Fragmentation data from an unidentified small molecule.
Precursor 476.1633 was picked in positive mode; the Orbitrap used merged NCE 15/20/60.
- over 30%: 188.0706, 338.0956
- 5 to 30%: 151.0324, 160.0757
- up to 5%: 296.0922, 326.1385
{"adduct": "[M+H]+", "formula": "C26H25N3O4S", "smiles": "COc1ccc(C2C(C(=O)Nc3nc4ccccc4s3)=C(C)NC3=C2C(=O)CCC3)c(OC)c1", "name": "N-(1,3-BENZOTHIAZOL-2-YL)-4-(2,4-DIMETHOXYPHENYL)-2-METHYL-5-OXO-1,4,5,6,7,8-HEXAHYDROQUINOLINE-3-CARBOXAMIDE"}
